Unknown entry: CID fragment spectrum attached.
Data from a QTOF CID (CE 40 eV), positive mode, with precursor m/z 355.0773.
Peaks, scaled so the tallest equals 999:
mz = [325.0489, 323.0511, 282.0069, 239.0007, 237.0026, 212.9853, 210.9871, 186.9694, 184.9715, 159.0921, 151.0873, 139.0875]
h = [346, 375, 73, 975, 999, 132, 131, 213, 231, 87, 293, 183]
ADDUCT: [M+H]+
FORMULA: C14H19BrN4O2
SMILES: COCCN1C(=O)NC2CN(c3ncccc3Br)CCC21
NAME: (3aR,7aS)-5-(3-bromopyridin-2-yl)-1-(2-methoxyethyl)-octahydro-1H-imidazo[4,5-c]pyridin-2-one
